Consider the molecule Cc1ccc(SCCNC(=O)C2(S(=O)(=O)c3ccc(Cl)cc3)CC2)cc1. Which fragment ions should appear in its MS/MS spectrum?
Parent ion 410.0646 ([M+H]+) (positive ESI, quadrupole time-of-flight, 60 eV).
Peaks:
> 77.039:5 "C6H5+"
> 79.055:10 "C6H7+"
> 111.000:7 "C6H4Cl+"
> 111.069:2 "C6H9NO+"
> 115.055:3
> 116.063:4
> 123.027:100 "C7H7S+"
> 136.034:2 "C8H8S+"
> 138.011:3
> 138.996:9
> 149.016:4
> 158.967:5 "C6H4ClOS+"
Collision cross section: 190.6
